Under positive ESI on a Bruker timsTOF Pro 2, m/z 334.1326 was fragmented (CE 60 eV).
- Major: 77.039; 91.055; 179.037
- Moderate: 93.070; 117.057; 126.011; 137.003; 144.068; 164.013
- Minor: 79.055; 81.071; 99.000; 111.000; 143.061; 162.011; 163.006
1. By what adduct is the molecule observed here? [M+H]+
2. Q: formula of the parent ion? C17H21ClN3O2+
3. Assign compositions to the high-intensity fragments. 179.037 C9H8ClN2+, 144.068 C9H8N2+, 143.061 C9H7N2+, 117.057 C8H7N+, 93.070 C7H9+, 91.055 C7H7+, 79.055 C6H7+, 77.039 C6H5+
4. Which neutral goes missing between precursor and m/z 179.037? C8H13NO2
5. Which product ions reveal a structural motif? 77.039 = phenyl
6. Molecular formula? C17H20ClN3O2
7. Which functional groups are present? amide; benzene ring; imidazole; aryl chloride
8. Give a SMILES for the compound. c12cc(Cl)ccc1n(C)c(CNC(=O)C1CC13CCOCC3)n2
